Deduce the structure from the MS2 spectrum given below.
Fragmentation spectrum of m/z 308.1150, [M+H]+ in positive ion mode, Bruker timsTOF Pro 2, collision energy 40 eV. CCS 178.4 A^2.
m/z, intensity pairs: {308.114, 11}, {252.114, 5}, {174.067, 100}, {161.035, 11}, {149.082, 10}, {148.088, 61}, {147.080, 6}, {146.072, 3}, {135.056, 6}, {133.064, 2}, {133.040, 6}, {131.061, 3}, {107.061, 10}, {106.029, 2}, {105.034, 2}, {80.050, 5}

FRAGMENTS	174.067 C9H8N3O+, 161.035 C8H5N2O2+, 148.088 C8H10N3+, 135.056 C7H7N2O+, 107.061 C6H7N2+
FORMULA	C16H13N5O2
GROUPS	amide, benzene ring, furan, imidazole, pyrazole
SMILES	Cn1cnc2ccc(NC(=O)c3cc(-c4ccco4)[nH]n3)cc21
